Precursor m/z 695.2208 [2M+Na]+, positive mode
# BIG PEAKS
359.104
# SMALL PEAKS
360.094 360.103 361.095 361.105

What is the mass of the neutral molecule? 336.1144
Write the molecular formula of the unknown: C16H20N2O4S
What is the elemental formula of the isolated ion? C32H40N4NaO8S2+
Candidate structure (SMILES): Cc1ccccc1CN(C)C(=O)c1ccc(CNS(C)(=O)=O)o1
Can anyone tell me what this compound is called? 5-(methanesulfonamidomethyl)-N-methyl-N-[(2-methylphenyl)methyl]furan-2-carboxamide
Instrument: Bruker timsTOF Pro 2
Collision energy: 60 eV
CCS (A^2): 249.3
